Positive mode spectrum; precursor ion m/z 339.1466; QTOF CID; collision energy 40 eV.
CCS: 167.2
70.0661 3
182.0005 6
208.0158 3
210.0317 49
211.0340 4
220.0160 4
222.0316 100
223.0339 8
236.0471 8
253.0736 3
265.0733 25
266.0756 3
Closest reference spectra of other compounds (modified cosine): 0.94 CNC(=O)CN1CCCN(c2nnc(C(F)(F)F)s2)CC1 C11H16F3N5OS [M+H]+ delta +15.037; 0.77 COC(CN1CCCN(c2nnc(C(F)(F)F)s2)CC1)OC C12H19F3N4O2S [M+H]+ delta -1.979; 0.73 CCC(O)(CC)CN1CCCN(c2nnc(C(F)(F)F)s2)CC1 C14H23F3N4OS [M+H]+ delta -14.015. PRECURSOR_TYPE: [M+H]+. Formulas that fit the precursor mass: C13H21F3N4OS (+1.5 ppm), C15H27FO3S2 (+2.2 ppm), C13H24F2N4S2 (-5.1 ppm), C13H16F2N8O (-6.5 ppm), C10H17F3N8O2 (-9.9 ppm); 51 CHNOPSFCl formulas within 10 ppm. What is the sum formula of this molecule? C13H21F3N4OS. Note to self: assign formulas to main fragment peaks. 265.0733 C9H12F3N4S+, 236.0471 C8H9F3N3S+, 222.0316 C7H7F3N3S+, 220.0160 C7H5F3N3S+, 210.0317 C6H7F3N3S+, 182.0005 C4H3F3N3S+. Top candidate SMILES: CC(C)(O)CCN1CCCN(c2nnc(C(F)(F)F)s2)CC1.
